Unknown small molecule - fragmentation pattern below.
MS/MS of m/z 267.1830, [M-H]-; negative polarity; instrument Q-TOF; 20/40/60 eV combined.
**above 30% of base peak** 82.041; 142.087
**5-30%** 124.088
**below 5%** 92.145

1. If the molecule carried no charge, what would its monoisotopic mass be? 268.1899
2. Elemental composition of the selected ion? C13H23N4O2-
3. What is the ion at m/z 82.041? C3H4N3-
4. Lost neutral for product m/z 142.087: C6H11N3
5. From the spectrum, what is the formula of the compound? C13H24N4O2
6. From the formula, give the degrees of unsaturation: 4
7. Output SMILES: C(C)(C)n1nccc1NC(=O)NC(CO)CC(C)C
